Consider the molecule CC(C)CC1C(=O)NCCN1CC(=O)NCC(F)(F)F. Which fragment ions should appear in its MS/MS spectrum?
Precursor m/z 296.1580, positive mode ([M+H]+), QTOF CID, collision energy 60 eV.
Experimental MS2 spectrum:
strong (>30%): 82.0660 [C5H8N+] 85.0770 [C4H9N2+] 98.0971 [C6H12N+] 112.0378 [C3H5F3N+] 113.0715 [C5H9N2O+]
medium (5-30%): 72.0455 [C3H6NO+] 92.0313 [C3H4F2N+] 96.0816 [C6H10N+] 109.0894 [C7H11N+] 112.1125 [C7H14N+] 124.1129 [C8H14N+] 126.0534
CCS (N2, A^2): 167.2
